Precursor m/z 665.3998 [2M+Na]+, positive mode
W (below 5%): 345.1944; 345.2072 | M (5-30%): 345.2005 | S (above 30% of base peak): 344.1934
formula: C17H27N3O3
instrument: Bruker timsTOF Pro 2
collision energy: 20 eV
ccs: 270.3
